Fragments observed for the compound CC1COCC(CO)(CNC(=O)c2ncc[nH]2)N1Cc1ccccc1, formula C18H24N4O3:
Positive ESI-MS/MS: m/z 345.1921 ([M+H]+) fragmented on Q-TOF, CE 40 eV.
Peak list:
over 30% at m/z 91.055 [C7H7+].
5 to 30% at m/z 126.092 [C7H12NO+] 159.092 [C10H11N2+].
up to 5% at m/z 95.024 [C4H3N2O+] 185.073 [C11H9N2O+] 216.139 [C14H18NO+] 327.183 [C18H23N4O2+].
